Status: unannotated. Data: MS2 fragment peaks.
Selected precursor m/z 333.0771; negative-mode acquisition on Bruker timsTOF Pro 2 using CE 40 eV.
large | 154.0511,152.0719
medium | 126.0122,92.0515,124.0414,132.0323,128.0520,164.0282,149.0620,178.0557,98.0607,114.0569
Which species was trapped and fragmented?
[M-H]-
Top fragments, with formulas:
124.0414 C6H6NO2-, 98.0607 C5H8NO-, 92.0515 C6H6N-
Which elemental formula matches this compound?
C15H15ClN4O3
List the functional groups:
carboxylic acid; amide; benzene ring; pyrrolidine; aryl chloride
SMILES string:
Cc1c(C(=O)N2CCCC2C(=O)O)nnn1-c1ccccc1Cl
